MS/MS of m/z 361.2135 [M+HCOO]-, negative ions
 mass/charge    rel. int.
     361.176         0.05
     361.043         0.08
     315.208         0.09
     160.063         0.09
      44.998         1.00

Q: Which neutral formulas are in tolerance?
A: C19H28N2O2 (+0.7 ppm), C9H26F2N8O2 (+2.0 ppm), C17H33O3P (-4.5 ppm), C14H28F4N2O (+4.8 ppm); 7 CHNOPSFCl formulas within 5 ppm
Q: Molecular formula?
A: C19H28N2O2
Q: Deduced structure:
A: CC(C)CC(C)C(=O)NC1CCN(C(=O)C2C=CC=CC=C2)C1
Q: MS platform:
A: Orbitrap ID-X
Q: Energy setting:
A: stepped or merged NCE 15/20/60
